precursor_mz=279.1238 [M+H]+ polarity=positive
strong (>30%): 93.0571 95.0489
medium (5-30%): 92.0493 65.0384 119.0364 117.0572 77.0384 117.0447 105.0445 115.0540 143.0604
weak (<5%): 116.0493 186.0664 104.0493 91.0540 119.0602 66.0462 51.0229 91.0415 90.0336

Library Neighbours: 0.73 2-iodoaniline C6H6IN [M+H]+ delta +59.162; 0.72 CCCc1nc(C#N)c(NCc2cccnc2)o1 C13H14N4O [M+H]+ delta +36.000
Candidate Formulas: C8H15F5N4O (-0.3 ppm), C16H14N4O (-0.9 ppm), C8H18N6O3S (+1.5 ppm), C13H20F2O2S (+4.7 ppm), C13H15FN4O2 (-5.0 ppm); 13 CHNOPSFCl formulas within 5 ppm
Formula: C16H14N4O
Diagnostic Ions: 77.0384 = phenyl
Class: Carboxylic acids and derivatives / Amino acids, peptides, and analogues
Smiles: CC1=NN(c2ccccc2)C(=O)C1N=Nc1ccccc1
Instrument: Orbitrap ID-X
Collision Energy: NCE 60
